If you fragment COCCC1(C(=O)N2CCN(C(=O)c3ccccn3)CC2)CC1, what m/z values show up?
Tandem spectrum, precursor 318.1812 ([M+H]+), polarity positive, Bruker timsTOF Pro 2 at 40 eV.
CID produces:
MAJOR (above 30% of base peak): 85.065 [C5H9O+]
MODERATE (5-30%): 67.055 [C5H7+]	78.034 [C5H4N+]	95.050 [C6H7O+]	127.076 [C7H11O2+]	145.076 [C9H9N2+]	175.087 [C10H11N2O+]
MINOR (below 5%): 65.039 [C5H5+]	77.039 [C6H5+]	99.081 [C6H11O+]	106.029 [C6H4NO+]	149.071 [C8H9N2O+]	206.129
Collision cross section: 169.4
